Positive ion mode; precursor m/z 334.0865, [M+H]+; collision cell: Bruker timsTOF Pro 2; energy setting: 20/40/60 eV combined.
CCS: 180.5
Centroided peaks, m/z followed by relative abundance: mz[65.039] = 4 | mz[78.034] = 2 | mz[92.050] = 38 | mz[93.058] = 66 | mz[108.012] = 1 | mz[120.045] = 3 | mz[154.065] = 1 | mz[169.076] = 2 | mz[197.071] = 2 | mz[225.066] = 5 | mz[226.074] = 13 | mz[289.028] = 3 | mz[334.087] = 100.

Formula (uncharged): C15H15N3O4S
SMILES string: CN(C)S(=O)(=O)c1ccc2c(c1)oc(=O)n2Cc1ccccn1
